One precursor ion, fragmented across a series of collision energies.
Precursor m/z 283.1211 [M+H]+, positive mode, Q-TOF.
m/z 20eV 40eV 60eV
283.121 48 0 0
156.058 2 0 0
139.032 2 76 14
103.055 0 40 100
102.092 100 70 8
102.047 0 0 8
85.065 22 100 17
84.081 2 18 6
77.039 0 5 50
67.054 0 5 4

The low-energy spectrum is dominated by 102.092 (C5H12NO+), the high-energy spectrum by 103.055 (C8H7+).
Q: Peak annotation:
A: 139.032 C8H8Cl+, 103.055 C8H7+, 102.092 C5H12NO+, 85.065 C5H9O+, 84.081 C5H10N+, 77.039 C6H5+
Q: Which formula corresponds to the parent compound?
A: C14H19ClN2O2
Q: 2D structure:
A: O=C(NCCc1cccc(Cl)c1)NC1CCCOC1
